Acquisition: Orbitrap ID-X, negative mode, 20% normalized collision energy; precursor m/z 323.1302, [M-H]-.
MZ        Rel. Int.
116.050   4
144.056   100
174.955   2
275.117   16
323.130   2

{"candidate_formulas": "C13H17F5N4 (+0.4 ppm), C17H21FO5 (+0.5 ppm), C10H18F6N4O (-3.1 ppm), C18H17FN4O (-3.6 ppm); 23 CHNOPSFCl formulas within 5 ppm", "formula": "C18H17FN4O", "rdbe": "12", "smiles": "Cc1cccc(C(=O)NCCn2cc(-c3ccccc3)nn2)c1F"}
